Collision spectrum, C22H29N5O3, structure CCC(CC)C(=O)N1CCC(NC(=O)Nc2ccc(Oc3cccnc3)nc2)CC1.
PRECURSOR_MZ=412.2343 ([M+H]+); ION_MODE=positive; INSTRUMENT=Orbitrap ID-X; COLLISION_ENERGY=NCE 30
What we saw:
Intense: [214.061 101.107 188.082 71.085]
Moderate: [314.162 84.080 127.086 225.159]
